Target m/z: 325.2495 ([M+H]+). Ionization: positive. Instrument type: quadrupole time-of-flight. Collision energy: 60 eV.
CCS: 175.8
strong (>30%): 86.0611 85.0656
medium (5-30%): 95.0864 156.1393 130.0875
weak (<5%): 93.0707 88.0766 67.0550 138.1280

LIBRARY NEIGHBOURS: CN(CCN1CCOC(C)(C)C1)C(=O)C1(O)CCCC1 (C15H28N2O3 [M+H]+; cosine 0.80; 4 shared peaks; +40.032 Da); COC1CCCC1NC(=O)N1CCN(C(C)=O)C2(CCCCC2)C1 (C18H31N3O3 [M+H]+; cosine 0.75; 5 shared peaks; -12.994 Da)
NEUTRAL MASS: 324.2413
CANDIDATE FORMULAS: C15H33FN2O4 (-0.7 ppm), C18H32N2O3 (+2.9 ppm), C16H34F2N2S (+3.5 ppm), C11H29FN8O2 (+7.6 ppm); 12 CHNOPSFCl formulas within 10 ppm
FORMULA: C18H32N2O3
FRAGMENTS: 156.1393 C9H18NO+, 130.0875 C6H12NO2+, 95.0864 C7H11+, 93.0707 C7H9+, 88.0766 C4H10NO+, 86.0611 C4H8NO+, 85.0656 C5H9O+
RDBE: 4
SMILES: CC(=O)N1CCN(CCOC2CCCCO2)CC12CCCCC2
